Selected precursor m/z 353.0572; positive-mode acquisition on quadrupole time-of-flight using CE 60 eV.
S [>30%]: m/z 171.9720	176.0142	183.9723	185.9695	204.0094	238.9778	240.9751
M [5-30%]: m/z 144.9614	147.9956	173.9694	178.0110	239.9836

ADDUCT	[M+H]+
FORMULA	C15H14Cl2N4O2
SMILES	CC1CN(C(=O)c2cn(-c3ccc(Cl)c(Cl)c3)cn2)CC(=O)N1
